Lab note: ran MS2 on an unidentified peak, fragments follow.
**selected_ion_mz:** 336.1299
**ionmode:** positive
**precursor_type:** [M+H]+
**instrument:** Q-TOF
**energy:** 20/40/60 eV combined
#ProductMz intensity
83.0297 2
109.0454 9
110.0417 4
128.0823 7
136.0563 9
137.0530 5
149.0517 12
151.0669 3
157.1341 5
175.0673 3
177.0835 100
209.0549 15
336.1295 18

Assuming [M+H]+, what neutral mass results? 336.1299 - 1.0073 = 335.1226 Da.
Note: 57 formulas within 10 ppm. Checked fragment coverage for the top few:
C12H19F2N5O2S -0.4 ppm, 100%
C15H18FN5OS +3.0 ppm, 100%
C7H14F5N9O -4.5 ppm, 100%
C17H16F3N3O -5.7 ppm, 100%
C12H16F3N5O3 +6.3 ppm, 100%
Both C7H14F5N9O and C15H18FN5OS rationalize the MS/MS pattern to the same extent, and the correct formula is C15H18FN5OS (+3.0 ppm, RDBE 9).
Fragment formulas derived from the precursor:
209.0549 C10H10FN2S+, loss of C5H9N3O
177.0835 C10H10FN2+, loss of C5H9N3OS
149.0517 C8H6FN2+, loss of C7H13N3OS
128.0823 C5H10N3O+, loss of C10H9FN2S
109.0454 C7H6F+, loss of C8H13N5OS; fluorobenzyl
Structural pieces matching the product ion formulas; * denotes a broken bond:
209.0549 *SCc1nc2c(F)cccc2n1CC
177.0835 *Cc1nc2c(F)cccc2n1CC
128.0823 *c1nncn1CCOC
Taken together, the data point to CCn1c(CSc2nncn2CCOC)nc2c(F)cccc21 (C15H18FN5OS).
